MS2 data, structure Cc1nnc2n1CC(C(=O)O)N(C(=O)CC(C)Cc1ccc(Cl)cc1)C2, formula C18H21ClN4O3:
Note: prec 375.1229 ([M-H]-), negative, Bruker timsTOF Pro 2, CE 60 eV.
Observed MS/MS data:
<peaks>
[84.048] 18
[95.048] 100
[96.058] 10
[135.066] 5
[135.069] 14
[137.083] 69
</peaks>
